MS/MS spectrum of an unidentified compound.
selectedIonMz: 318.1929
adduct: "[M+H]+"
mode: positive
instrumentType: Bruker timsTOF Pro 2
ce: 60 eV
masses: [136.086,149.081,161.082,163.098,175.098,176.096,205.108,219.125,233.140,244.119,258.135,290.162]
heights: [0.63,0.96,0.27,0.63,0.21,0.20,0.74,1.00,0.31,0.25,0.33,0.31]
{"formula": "C16H23N5O2", "smiles": "CN1CCN(c2cc(N3CCOC4(CCC4)C3)ncn2)CC1=O"}
